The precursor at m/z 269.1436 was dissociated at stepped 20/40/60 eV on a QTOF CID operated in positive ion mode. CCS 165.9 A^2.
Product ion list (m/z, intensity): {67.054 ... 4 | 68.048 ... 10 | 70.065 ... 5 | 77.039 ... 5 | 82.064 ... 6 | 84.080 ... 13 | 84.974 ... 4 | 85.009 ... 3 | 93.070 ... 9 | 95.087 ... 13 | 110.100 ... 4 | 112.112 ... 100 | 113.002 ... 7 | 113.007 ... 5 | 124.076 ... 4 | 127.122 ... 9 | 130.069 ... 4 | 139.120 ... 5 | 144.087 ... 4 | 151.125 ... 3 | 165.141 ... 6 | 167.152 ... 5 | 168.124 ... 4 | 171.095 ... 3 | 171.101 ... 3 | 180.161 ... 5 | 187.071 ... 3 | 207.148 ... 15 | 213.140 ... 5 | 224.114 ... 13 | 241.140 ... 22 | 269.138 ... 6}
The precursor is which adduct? [M+H]+. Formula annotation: C12H20N4OS. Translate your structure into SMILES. C1CCCC(C(C)N)N1C(=O)c1snnc1CC.
